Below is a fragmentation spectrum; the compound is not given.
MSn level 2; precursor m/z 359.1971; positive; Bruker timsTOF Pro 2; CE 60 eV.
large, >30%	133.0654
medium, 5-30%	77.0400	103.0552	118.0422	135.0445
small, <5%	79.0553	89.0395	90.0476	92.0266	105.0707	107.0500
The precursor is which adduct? [M+H]+. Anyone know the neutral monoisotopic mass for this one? 358.1893. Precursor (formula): C20H27N2O4+. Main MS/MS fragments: 103.0552 C8H7+; 90.0476 C7H6+; 77.0400 C6H5+. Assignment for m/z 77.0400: C6H5+. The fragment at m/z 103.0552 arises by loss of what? C12H20N2O4. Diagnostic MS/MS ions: 77.0400 = phenyl. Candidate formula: C20H26N2O4. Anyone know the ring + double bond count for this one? 9. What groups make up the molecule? methoxy, tertiary amine, benzene ring. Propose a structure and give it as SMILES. COc1ccc(-c2cnc(CN3CCOCC4(CCOCC4)C3)o2)cc1. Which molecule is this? 11-{[5-(4-methoxyphenyl)-1,3-oxazol-2-yl]methyl}-3,8-dioxa-11-azaspiro[5.6]dodecane.
